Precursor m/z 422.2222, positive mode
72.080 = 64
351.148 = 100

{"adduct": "[M+H]+", "formula": "C20H31N5O3S", "fragments": "351.148 C16H23N4O3S+; 72.080 C4H10N+", "name": "N-BUTYL-1-[4-ACETAMIDO-5-(PYRROLIDINE-1-CARBONYL)-1,3-THIAZOL-2-YL]PIPERIDINE-4-CARBOXAMIDE", "smiles": "C1CCCN1C(=O)c1sc(N2CCC(C(=O)NCCCC)CC2)nc1NC(C)=O", "instrument": "Orbitrap ID-X", "collision_energy": "NCE 20%"}
